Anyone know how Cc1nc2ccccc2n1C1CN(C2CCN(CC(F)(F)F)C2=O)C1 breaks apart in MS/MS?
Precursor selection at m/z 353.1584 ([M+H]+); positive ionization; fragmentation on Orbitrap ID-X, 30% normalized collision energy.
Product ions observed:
30-100%: [221.0896 [C9H12F3N2O+]]
5-30%: [82.0649 [C5H8N+] 164.0316 [C6H5F3NO+] 193.0946 [C8H12F3N2+] 353.1580 [C17H20F3N4O+]]
0-5%: [84.0805 [C5H10N+] 94.0649 [C6H8N+] 166.0473 [C6H7F3NO+]]
